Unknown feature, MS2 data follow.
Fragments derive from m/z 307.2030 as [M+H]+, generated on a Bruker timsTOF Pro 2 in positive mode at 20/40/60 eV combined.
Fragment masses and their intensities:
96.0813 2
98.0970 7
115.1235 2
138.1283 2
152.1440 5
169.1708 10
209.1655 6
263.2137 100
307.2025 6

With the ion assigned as [M+H]+, the free molecule has mass 307.2030 - 1.0073 = 306.1957.
Candidates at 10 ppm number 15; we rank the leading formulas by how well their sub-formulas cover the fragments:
C17H26N2O3 +4.5 ppm, 100%
C11H27N6O2P +7.9 ppm, 100%
C14H27FN2O4 +0.8 ppm, 95%
C15H31O4P -0.9 ppm, 75%
Tied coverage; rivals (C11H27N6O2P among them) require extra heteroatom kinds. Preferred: C17H26N2O3, +4.5 ppm, RDBE 6.
Given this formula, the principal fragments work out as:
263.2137 C16H27N2O+, loss of carbon dioxide (CO2)
209.1655 C12H21N2O+, loss of C5H6O2
169.1708 C10H21N2+, loss of C7H6O3
152.1440 C10H18N+, loss of C7H9NO3
98.0970 C6H12N+, loss of C11H15NO3
Observed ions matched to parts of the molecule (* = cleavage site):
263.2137 *C1(C(=O)NCC2CCCN(CC3CC3)C2)CC=CC1
209.1655 *N1CCCC(CNC(=O)C2(*)CC=CC2)C1
169.1708 *NCC1CCCN(CC2CC2)C1
152.1440 *CC1CCCN(CC2CC2)C1
ID: O=C(O)C1(C(=O)NCC2CCCN(CC3CC3)C2)CC=CC1  FORMULA: C17H26N2O3
